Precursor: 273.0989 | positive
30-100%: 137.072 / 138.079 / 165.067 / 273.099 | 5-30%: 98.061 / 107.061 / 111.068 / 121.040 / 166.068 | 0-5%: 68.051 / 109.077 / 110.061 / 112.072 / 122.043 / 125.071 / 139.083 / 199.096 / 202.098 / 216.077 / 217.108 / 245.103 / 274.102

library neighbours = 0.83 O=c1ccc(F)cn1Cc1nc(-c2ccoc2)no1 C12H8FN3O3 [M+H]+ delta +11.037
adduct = [M+H]+
formula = C13H12N4O3
precursor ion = C13H13N4O3+
fragments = 137.072 C7H9N2O+, 121.040 C6H5N2O+, 107.061 C6H7N2+
rdbe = 10
groups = furan; pyrimidine
smiles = Cc1ncn(Cc2nc(-c3ccco3)no2)c(=O)c1C
instrument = Bruker timsTOF Pro 2
collision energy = 20 eV
ccs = 165.9
